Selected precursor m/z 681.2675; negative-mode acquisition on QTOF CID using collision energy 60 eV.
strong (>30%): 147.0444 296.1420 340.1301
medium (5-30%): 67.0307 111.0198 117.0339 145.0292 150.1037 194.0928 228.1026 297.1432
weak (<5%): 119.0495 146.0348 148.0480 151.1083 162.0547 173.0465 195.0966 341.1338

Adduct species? [2M-H]-
Mass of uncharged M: 341.1376
Molecular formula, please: C18H19N3O4
Fragment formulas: 340.1301 C18H18N3O4-, 296.1420 C17H18N3O2-, 147.0444 C9H7O2-
Give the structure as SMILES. O=C(O)c1cnn(C2CCN(C(=O)C3COc4ccccc43)CC2)c1
